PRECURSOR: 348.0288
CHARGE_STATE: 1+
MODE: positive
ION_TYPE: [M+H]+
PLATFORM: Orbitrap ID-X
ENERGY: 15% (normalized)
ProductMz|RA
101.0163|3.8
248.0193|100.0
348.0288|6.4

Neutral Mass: 347.0221
Formula: C15H13N3OS3
Fragments: 248.0193 C12H10NOS2+; 101.0163 C3H5N2S+
Smiles: Cc1ccc(-c2csc(SCC(=O)Nc3nccs3)n2)cc1
Name: 2-{[4-(4-methylphenyl)-1,3-thiazol-2-yl]sulfanyl}-N-(1,3-thiazol-2-yl)acetamide
